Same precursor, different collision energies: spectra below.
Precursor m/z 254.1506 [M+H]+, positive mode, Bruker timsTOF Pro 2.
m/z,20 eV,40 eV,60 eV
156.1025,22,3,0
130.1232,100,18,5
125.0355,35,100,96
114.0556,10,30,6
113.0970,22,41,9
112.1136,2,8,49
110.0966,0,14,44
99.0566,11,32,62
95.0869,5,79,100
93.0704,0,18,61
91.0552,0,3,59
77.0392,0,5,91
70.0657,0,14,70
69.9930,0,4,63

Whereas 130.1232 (C7H16NO+) is the most intense fragment under gentle conditions, 95.0869 (C7H11+) prevails under harsh ones.
{"fragments": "156.1025 C8H14NO2+; 130.1232 C7H16NO+; 125.0355 C5H5N2O2+; 114.0556 C5H8NO2+; 113.0970 C7H13O+; 112.1136 C7H14N+; 110.0966 C7H12N+; 99.0566 C4H7N2O+", "formula": "C12H19N3O3", "smiles": "C1CCN(C(=O)Nc2cc(C)on2)C1CCCO"}
